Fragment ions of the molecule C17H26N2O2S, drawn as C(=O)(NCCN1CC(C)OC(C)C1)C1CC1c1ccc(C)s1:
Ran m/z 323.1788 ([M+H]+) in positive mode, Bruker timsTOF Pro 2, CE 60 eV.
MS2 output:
Strong, > 30 %	97.011 [C5H5S+] 103.055 137.043 [C8H9S+] 150.015 [C8H6OS+]
Medium, 5–30 %	77.039 91.055 93.070 [C7H9+] 111.026 [C6H7S+] 122.019 [C7H6S+] 131.050 132.057 135.027 [C8H7S+] 147.027 [C9H7S+] 149.030 [C8H7NS+]
